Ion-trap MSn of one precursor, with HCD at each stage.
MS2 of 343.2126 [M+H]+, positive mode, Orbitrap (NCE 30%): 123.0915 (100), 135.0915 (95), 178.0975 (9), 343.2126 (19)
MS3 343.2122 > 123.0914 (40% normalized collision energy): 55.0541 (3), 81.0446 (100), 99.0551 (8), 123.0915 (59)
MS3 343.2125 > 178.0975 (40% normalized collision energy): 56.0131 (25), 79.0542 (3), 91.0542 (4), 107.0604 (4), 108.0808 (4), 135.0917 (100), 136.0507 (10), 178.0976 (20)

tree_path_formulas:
C19H27N4O2+ -(C12H16N2O2)-> C7H11N2+
C19H27N4O2+ -(C10H15NO)-> C9H12N3O+
formula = C19H26N4O2
smiles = CCCCOc1ccc(NC(=O)NCc2cnn3c2CCCC3)cc1
